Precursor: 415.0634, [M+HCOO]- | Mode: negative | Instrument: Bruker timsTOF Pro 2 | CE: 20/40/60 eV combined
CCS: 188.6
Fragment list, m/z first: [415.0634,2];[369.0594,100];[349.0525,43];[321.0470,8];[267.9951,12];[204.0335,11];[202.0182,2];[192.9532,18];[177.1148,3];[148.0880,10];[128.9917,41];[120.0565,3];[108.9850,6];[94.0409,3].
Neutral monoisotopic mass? 370.0667
Proposed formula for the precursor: C16H17ClFN4O4S-
Which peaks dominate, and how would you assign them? 369.0594 C15H15ClFN4O2S-, 349.0525 C15H14ClN4O2S-, 192.9532 C6H3ClFO2S-, 148.0880 C8H10N3-, 128.9917 C6H3ClF-
Label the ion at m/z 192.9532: C6H3ClFO2S-
Neutral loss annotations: CH2O2 (formic acid from the adduct) to 369.0594
Best-fit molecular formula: C15H16ClFN4O2S
Rings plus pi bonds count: 9
Key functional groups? aniline nitrogen, sulfonamide, benzene ring, piperidine, aryl fluoride, aryl chloride
Candidate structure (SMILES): O=S(=O)(c1ccc(Cl)cc1F)N1CCC(Nc2cccnn2)CC1
